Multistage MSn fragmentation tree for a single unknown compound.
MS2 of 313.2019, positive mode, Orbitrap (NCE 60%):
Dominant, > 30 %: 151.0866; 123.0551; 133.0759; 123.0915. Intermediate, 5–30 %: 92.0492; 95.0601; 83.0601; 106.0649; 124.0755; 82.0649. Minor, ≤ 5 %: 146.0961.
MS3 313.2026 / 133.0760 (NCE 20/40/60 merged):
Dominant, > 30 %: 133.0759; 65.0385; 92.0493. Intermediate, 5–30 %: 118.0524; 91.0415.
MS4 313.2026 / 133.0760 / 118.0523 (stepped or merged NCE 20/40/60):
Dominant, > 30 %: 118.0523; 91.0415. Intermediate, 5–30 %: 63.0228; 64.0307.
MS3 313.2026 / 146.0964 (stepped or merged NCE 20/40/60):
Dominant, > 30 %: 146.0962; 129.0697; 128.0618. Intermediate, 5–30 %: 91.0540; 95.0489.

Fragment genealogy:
C18H25N4O+, minus C10H16N2O gives C8H9N2+, minus CH3 gives C7H6N2+
C18H25N4O+, minus C8H13N3O gives C10H12N+
{"adduct": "[M+H]+", "formula": "C18H24N4O", "smiles": "CC(C)c1nn(C)cc1C(=O)N1CC(N)C(c2ccccc2)C1"}
